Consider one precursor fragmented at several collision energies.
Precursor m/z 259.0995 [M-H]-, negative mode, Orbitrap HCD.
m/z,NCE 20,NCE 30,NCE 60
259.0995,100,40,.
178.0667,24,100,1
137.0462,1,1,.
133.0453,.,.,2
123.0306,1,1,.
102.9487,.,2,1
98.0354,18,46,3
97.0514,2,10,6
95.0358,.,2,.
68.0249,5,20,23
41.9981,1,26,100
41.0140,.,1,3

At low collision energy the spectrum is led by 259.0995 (C13H12FN4O-); at high energy, 41.9981 (CNO-) takes over.
{"fragments": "68.0249 C2H2N3-, 41.9981 CNO-", "formula": "C13H13FN4O", "smiles": "c1n[nH]c(CNC(=O)C2CC2c2ccc(F)cc2)n1", "name": "(1R,2R)-2-(4-fluorophenyl)-N-[(4H-1,2,4-triazol-3-yl)methyl]cyclopropane-1-carboxamide"}
